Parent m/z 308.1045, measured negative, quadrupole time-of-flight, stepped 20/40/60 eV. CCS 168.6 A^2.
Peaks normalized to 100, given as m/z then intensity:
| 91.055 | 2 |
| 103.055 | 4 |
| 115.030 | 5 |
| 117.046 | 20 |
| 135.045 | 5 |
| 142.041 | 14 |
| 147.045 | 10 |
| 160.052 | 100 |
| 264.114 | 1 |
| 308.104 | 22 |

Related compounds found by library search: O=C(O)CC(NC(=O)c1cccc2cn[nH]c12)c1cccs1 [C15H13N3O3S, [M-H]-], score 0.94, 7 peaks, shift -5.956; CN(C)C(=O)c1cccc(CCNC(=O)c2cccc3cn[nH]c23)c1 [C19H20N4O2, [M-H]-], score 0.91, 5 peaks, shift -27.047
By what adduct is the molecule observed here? [M-H]-
Formula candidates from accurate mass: C17H15N3O3 (+1.4 ppm), C12H21FNO5P (-7.6 ppm), C13H21ClFNO4 (-8.2 ppm), C7H16ClF4N7 (+8.4 ppm); 40 CHNOPSFCl formulas within 10 ppm
State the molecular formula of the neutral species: C17H15N3O3
Interpreted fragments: 160.052 C8H6N3O-; 147.045 C9H7O2-; 142.041 C8H4N3-; 135.045 C8H7O2-; 117.046 C7H5N2-
Inferred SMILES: O=C(O)c1ccc(CCNC(=O)c2cccc3cn[nH]c23)cc1
